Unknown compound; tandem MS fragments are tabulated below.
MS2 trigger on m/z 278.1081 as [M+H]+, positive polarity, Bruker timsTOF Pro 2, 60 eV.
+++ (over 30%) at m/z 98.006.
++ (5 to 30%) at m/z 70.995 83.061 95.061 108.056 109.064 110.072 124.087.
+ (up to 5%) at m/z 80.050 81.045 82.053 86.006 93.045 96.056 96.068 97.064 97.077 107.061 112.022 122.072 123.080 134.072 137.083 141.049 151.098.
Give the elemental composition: C12H15N5OS. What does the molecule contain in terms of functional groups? lactam; tertiary amine; piperazine; pyrazole; thiazole. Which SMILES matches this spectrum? N1(Cc2cscn2)CCN(c2cnn(C)c2)C(=O)C1.
